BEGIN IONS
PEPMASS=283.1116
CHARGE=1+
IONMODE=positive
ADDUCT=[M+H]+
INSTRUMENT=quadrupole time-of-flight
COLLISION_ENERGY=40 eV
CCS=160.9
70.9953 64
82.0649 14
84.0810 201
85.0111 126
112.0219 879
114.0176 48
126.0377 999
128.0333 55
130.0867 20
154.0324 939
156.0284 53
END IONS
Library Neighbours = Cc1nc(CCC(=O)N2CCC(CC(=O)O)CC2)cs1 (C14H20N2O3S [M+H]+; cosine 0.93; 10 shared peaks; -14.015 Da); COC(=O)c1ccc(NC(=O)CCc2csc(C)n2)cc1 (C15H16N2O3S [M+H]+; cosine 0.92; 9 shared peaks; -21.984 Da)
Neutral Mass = 282.1038
Formula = C13H18N2O3S
Smiles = c1(C)nc(CCC(=O)N2CCCC2(C)C(=O)O)cs1
